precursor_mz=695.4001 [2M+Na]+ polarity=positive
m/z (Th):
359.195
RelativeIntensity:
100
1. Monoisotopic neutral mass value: 336.2049
2. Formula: C18H28N2O4
3. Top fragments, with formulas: 359.195 C18H28N2NaO4+
4. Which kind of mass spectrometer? Bruker timsTOF Pro 2
5. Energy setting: 60 eV
6. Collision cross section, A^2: 278.7
